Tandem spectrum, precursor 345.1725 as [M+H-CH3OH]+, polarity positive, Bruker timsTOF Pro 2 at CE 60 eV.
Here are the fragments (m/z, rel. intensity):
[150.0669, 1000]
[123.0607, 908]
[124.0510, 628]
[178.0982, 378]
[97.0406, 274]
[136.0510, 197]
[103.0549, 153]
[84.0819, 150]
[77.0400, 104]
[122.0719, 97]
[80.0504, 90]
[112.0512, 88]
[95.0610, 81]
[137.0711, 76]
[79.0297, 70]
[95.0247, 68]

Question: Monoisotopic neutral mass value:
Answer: 376.1899
Question: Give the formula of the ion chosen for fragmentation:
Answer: C21H21N4O+
Question: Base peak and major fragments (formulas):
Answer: 178.0982 C9H12N3O+; 150.0669 C7H8N3O+; 136.0510 C6H6N3O+; 124.0510 C5H6N3O+; 122.0719 C6H8N3+; 103.0549 C8H7+; 97.0406 C4H5N2O+; 77.0400 C6H5+
Question: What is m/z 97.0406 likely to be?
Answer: C4H5N2O+
Question: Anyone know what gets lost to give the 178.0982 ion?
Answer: C12H9N
Question: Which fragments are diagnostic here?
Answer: 77.0400 = phenyl
Question: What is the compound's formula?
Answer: C22H24N4O2
Question: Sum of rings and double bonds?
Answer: 13
Question: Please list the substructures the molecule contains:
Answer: lactam; methoxy; secondary amine; benzene ring; pyrazole
Question: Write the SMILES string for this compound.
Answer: COc1cc(-c2ccccc2)ccc1CNC1CCN(c2cnn(C)c2)C1=O
